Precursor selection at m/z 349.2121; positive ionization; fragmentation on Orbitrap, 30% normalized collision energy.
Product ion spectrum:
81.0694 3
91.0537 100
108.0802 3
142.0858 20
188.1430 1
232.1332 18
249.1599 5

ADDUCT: [M+H]+
FORMULA: C19H28N2O4
FRAGMENTS: 249.1599 C14H21N2O2+; 232.1332 C14H18NO2+; 142.0858 C7H12NO2+; 91.0537 C7H7+; 81.0694 C6H9+
DIAGNOSTIC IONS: 91.0537 = benzyl/tropylium
SMILES: CC(C)(C)OC(=O)NC1CCCC(NC(=O)OCc2ccccc2)C1
